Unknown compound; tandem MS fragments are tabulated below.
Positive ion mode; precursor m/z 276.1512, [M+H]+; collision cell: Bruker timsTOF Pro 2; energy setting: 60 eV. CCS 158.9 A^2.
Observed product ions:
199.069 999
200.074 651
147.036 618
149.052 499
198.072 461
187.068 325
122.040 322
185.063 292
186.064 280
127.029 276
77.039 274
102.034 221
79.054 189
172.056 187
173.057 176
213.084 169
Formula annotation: C15H18FN3O
Give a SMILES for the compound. N#Cc1c(F)cccc1N1CCCC(CC(N)=O)CC1
What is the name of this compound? 2-[1-(2-cyano-3-fluorophenyl)azepan-4-yl]acetamide
